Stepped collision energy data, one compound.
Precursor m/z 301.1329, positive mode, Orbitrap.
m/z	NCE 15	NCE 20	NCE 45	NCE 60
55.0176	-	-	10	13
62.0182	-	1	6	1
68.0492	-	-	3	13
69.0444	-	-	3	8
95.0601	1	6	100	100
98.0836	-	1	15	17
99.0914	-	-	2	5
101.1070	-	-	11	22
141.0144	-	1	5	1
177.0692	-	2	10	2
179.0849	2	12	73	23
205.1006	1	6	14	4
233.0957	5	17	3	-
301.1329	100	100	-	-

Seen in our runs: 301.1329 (C12H21N4O3S+) tops the low-energy scan, 95.0601 (C5H7N2+) tops the high-energy scan.
adduct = [M+H]+
fragments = 233.0957 C9H17N2O3S+, 205.1006 C8H17N2O2S+, 179.0849 C6H15N2O2S+, 177.0692 C6H13N2O2S+, 101.1070 C5H13N2+, 98.0836 C5H10N2+, 95.0601 C5H7N2+, 68.0492 C4H6N+
formula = C12H20N4O3S
smiles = C1CCN(S(C)(=O)=O)CCN1C(=O)C(C)n1cccn1
